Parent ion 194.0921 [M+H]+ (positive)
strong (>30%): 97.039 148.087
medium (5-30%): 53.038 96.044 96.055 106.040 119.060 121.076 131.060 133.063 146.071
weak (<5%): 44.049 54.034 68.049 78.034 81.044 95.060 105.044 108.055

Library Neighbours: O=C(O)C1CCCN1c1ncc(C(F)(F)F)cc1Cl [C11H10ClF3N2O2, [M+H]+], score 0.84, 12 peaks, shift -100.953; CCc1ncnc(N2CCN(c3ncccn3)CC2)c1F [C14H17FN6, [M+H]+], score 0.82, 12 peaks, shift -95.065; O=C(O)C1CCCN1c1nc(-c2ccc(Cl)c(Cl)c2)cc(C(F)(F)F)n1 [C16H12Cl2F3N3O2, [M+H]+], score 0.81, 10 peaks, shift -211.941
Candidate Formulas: C9H11N3O2 (-1.6 ppm)
Formula: C9H11N3O2
Fragments: 148.087 C8H10N3+, 146.071 C8H8N3+, 133.063 C7H7N3+, 106.040 C5H4N3+, 96.044 C5H6NO+
Class: Organic acids and derivatives / Carboxylic acids and derivatives
Groups: carboxylic acid, pyrrolidine, pyrimidine
Smiles: N1(c2ncccn2)CCCC1C(=O)O
Instrument: Orbitrap ID-X
Collision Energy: NCE 60
